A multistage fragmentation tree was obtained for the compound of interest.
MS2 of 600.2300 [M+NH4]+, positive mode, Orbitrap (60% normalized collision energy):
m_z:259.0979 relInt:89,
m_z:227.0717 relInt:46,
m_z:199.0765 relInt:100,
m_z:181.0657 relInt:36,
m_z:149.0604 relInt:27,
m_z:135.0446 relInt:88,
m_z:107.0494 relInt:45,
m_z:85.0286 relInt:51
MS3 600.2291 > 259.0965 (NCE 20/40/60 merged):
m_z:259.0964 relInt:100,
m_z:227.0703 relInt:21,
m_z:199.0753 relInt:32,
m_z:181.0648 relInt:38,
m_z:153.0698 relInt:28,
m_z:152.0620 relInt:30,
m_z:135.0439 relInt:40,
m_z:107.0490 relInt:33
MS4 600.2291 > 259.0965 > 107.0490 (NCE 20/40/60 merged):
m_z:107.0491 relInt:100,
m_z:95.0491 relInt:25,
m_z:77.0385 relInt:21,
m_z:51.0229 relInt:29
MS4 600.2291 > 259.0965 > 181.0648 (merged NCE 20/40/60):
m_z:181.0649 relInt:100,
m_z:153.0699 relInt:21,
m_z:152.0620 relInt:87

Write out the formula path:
C27H38NO14+ -(C12H23NO10)-> C15H15O4+ -(C8H8O3)-> C7H7O+
FORMULA	C27H34O14
CLASS	Stilbenes
SMILES	COc1cc(C=Cc2cc(O)cc(OC3OC(CO)C(O)C(O)C3O)c2)ccc1OC1OC(CO)C(O)C(O)C1O
NAME	Gnetifolin K
